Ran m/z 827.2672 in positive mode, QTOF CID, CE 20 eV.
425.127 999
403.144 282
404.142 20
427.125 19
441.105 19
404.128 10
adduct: [2M+Na]+
formula: C24H19FN2O3
